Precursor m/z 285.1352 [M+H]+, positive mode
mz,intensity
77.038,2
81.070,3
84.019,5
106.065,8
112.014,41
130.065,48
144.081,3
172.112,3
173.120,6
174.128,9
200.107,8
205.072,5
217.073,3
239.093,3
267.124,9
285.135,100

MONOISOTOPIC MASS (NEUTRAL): 284.1273. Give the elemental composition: C15H16N4O2. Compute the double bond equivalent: 10. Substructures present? amide; benzene ring. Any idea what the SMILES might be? O=C(c1nc(=O)[nH][nH]1)N1CC2(CCCC2)c2ccccc21. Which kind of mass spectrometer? Bruker timsTOF Pro 2. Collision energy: 20/40/60 eV combined. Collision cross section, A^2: 165.2.
